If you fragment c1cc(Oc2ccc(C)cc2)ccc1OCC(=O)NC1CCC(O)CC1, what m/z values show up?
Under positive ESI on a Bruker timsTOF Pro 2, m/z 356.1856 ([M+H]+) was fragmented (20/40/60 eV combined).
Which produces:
mz_values: [81.0701, 91.0545, 107.0493, 155.0861, 200.0835, 213.0914, 258.1129, 356.1861]
intensity_values: [28, 25, 32, 32, 52, 100, 58, 71]
Ion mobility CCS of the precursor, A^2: 203.2
